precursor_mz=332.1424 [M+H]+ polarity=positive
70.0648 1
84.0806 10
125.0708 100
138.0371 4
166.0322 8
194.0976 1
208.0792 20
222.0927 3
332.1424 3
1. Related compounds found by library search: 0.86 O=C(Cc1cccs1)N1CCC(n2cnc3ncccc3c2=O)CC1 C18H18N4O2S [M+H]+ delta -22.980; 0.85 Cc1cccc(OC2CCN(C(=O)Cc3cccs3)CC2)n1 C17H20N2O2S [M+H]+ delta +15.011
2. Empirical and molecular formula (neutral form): C17H21N3O2S
3. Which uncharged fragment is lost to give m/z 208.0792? C6H8N2O
4. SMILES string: Cc1cc(OC2CCN(C(=O)Cc3ccsc3)CC2)nc(C)n1
5. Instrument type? Orbitrap ID-X
6. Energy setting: NCE 20%
